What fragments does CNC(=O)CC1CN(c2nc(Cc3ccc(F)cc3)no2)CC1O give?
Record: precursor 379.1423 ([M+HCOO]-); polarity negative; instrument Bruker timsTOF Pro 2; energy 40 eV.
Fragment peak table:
100.076 [9] C5H10NO-
125.022 [6]
126.056 [11] C6H8NO2-
128.072 [8] C6H10NO2-
134.041 [16]
149.056 [9]
191.050 [9]
192.058 [84] C9H7FN3O-
206.075 [7] C10H9FN3O-
234.068 [100] C11H9FN3O2-
258.105 [19] C14H13FN3O-
315.125 [10] C16H16FN4O2-
